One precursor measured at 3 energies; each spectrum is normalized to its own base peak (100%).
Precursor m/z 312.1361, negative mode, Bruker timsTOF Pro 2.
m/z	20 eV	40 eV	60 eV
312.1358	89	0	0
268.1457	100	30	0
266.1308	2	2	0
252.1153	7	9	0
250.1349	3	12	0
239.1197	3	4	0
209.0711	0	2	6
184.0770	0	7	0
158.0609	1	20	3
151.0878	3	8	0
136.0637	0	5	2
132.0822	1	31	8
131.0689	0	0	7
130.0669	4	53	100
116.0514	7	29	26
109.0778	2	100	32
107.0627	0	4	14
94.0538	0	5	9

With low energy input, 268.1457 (C16H18N3O-) is the prominent product ion; with high energy input, 130.0669 (C9H8N-) is.
Adduct	[M-H]-
Fragments	268.1457 C16H18N3O-, 250.1349 C16H16N3-, 158.0609 C10H8NO-, 132.0822 C9H10N-, 130.0669 C9H8N-, 116.0514 C8H6N-, 109.0778 C6H9N2-, 107.0627 C6H7N2-
Formula	C17H19N3O3
Name	2-[1-(1,3,5-trimethyl-1H-pyrazole-4-carbonyl)-2,3-dihydro-1H-indol-3-yl]acetic acid
Smiles	Cc1nn(C)c(C)c1C(=O)N1CC(CC(=O)O)c2ccccc21
